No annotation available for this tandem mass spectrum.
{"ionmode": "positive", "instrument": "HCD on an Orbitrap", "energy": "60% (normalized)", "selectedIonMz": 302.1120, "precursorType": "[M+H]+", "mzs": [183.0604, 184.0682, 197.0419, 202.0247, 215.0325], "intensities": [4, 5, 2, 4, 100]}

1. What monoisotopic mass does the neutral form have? 301.1049
2. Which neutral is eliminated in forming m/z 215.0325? C3H9N3
3. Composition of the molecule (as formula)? C16H16FN3S
4. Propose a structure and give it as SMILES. N1CCN=C1NCc1ccccc1Sc1ccc(F)cc1
